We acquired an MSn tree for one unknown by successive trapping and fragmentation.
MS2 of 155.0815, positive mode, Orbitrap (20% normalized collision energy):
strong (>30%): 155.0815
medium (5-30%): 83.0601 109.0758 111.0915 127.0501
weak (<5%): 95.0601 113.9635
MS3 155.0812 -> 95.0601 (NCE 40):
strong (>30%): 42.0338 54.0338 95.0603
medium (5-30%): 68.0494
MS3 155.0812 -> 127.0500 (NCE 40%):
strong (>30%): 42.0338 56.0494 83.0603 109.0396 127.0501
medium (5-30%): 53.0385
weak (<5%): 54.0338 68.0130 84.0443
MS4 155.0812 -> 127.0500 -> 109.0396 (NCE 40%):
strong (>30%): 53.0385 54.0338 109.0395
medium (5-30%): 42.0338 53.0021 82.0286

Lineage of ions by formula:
C7H11N2O2+ -(C2H4O2)-> C5H7N2+
C7H11N2O2+ -(C2H4)-> C5H7N2O2+ -(H2O)-> C5H5N2O+
In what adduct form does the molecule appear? [M+H]+
Which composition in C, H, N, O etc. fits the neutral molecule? C7H10N2O2
Predicted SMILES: CCn1ncc(C(=O)O)c1C
